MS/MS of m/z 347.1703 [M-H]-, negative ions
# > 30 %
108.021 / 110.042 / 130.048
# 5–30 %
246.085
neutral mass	348.1773
candidate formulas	C15H23F3N4O2 (+0.8 ppm), C18H30F2S2 (+5.4 ppm), C10H21F5N8 (-9.6 ppm); 42 CHNOPSFCl formulas within 10 ppm
formula	C15H23F3N4O2
precursor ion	C15H22F3N4O2-
fragments	130.048 C6H6F2N-; 108.021 C4H2N3O-
smiles	COC1(C(F)(F)F)CCN(C(=O)Nc2cnn(C(C)(C)C)c2)CC1
instrument	Bruker timsTOF Pro 2
collision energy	40 eV
ccs	187.1
